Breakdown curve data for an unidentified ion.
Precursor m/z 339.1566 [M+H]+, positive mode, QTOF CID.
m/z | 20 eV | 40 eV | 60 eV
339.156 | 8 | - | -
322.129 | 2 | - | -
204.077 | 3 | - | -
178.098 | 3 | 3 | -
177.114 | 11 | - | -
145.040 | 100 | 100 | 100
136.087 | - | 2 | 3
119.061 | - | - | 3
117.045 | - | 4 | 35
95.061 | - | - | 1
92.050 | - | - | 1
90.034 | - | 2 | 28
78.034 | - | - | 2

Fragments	177.114 C9H13N4+; 145.040 C8H5N2O+; 117.045 C7H5N2+; 90.034 C6H4N+
Formula	C17H18N6O2
Smiles	C1(NC(=O)c2cnn3ccccc23)CCC(=O)NC1c1ccnn1C
